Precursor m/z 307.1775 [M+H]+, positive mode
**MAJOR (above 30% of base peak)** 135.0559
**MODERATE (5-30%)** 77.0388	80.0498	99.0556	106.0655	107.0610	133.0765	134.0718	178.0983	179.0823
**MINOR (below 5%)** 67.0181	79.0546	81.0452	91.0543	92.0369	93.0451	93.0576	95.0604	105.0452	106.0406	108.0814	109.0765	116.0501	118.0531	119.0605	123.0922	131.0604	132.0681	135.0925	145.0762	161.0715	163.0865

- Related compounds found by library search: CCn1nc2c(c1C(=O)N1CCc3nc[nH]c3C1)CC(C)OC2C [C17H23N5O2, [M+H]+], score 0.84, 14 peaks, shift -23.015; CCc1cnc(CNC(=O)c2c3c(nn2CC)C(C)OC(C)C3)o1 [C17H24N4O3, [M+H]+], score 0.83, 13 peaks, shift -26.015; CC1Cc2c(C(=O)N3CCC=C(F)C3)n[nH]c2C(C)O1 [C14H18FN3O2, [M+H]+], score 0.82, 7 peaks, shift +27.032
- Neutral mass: 306.1692
- what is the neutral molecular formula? C15H22N4O3
- Main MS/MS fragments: 179.0823 C9H11N2O2+, 135.0559 C7H7N2O+, 134.0718 C7H8N3+, 107.0610 C6H7N2+, 99.0556 C4H7N2O+
- Total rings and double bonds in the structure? 7
- Functional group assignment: amide, lactam, piperazine, pyrazole
- Which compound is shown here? rac-4-[(5R,7S)-2-ethyl-5,7-dimethyl-2H,4H,5H,7H-pyrano[3,4-c]pyrazole-3-carbonyl]piperazin-2-one
- Any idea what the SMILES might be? CCn1nc2c(c1C(=O)N1CCNC(=O)C1)CC(C)OC2C
- MS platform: Bruker timsTOF Pro 2
- Which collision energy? 60 eV
